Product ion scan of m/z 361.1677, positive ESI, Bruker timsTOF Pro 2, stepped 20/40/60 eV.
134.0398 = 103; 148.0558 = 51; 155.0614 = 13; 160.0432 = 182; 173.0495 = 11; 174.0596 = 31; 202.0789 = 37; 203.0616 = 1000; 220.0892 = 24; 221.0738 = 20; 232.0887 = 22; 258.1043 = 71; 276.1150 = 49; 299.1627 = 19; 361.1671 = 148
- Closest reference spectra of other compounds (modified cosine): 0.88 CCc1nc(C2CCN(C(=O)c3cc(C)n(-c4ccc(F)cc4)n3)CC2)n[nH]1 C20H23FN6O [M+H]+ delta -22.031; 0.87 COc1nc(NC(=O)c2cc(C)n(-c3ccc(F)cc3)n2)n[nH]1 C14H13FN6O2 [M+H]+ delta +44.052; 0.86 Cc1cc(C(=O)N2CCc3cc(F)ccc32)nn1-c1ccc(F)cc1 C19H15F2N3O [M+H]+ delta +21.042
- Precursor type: [M+H]+
- Monoisotopic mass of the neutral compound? 360.1598
- Which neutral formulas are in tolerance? C18H21FN4O3 (+1.8 ppm), C9H26FN8O2PS (-4.7 ppm), C26H20N2 (-6.2 ppm), C20H24O6 (+8.7 ppm); 76 CHNOPSFCl formulas within 10 ppm
- State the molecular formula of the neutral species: C18H21FN4O3
- Fragment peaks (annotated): 276.1150 C14H15FN3O2+, 258.1043 C14H13FN3O+, 203.0616 C11H8FN2O+, 202.0789 C11H9FN3+, 174.0596 C10H7FN2+, 160.0432 C9H5FN2+
- Identify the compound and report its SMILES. C(=O)(c1cc(C)n(-c2ccc(F)cc2)n1)N1CC(OC(=O)NC(C)C)C1
